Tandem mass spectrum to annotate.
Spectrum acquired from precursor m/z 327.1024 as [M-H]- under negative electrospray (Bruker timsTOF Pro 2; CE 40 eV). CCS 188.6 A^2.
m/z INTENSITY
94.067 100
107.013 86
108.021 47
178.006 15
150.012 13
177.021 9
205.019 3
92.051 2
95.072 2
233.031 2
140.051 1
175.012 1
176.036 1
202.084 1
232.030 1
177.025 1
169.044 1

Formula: C17H17ClN4O
Structure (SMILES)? CC1CC(C#N)(C(=O)Nc2cnn(Cc3ccc(Cl)cc3)c2)C1
